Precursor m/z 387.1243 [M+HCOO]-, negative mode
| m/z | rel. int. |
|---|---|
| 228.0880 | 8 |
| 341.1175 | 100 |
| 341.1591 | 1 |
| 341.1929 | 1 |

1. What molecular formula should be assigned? C16H18N6OS
2. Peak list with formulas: 341.1175 C16H17N6OS-, 228.0880 C11H10N5O-
3. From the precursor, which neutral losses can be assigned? CH2O2 (formic acid from the adduct) to 341.1175
4. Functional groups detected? amide; thiazole; pyrimidine
5. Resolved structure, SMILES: Cc1nc(C)c(C(=O)NCCNc2cc(-n3cccc3)ncn2)s1
6. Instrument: Orbitrap ID-X
7. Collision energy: NCE 15%
